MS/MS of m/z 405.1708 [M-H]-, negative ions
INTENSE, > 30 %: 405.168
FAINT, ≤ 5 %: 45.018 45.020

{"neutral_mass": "406.1780", "candidate_formulas": "C25H26O5 (+0.1 ppm), C16H20F2N10O (-2.2 ppm), C22H27FO6 (-2.7 ppm), C10H25ClF2N10O3 (+3.2 ppm), C16H31ClF3N2O2P (+4.2 ppm); 67 CHNOPSFCl formulas within 5 ppm", "formula": "C25H26O5", "instrument": "Orbitrap ID-X", "collision_energy": "NCE 20%"}
